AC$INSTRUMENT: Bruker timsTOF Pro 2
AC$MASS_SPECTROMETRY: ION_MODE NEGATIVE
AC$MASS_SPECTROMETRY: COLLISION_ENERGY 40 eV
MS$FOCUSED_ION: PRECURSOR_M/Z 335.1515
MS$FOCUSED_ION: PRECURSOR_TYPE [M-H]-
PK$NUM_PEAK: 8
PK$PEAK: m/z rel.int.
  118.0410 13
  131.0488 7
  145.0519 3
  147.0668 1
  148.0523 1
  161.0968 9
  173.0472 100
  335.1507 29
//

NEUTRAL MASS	336.1586
PRECURSOR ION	C19H19N4O2-
FRAGMENTS	173.0472 C8H5N4O-, 161.0968 C11H13O-, 118.0410 C6H4N3-
FORMULA	C19H20N4O2
RDBE	12
GROUPS	amide; benzene ring; pyridine; imidazole
SMILES	O=C(NCc1nc2cccnc2[nH]1)C1(c2ccccc2)CCOCC1
